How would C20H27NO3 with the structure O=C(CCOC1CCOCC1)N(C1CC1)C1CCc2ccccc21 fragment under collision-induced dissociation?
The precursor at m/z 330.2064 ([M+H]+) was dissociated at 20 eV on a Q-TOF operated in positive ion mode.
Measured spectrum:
# Minor [below 5%]
70.065 [C4H8N+], 85.065 [C5H9O+]
# Intermediate [5-30%]
112.076 [C6H10NO+], 330.206 [C20H28NO3+]
# Dominant [above 30% of base peak]
117.070 [C9H9+], 130.087 [C6H12NO2+], 142.087 [C7H12NO2+], 214.145 [C11H20NO3+]
Collision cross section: 182.7
